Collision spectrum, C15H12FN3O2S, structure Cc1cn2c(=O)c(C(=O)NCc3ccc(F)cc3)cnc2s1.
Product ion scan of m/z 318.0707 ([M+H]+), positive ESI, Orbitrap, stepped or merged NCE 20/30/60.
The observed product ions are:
MINOR at m/z 83.0288; 98.0055.
INTERMEDIATE at m/z 125.0164; 318.0707.
DOMINANT at m/z 109.0446; 143.0269; 193.0065; 211.0171.
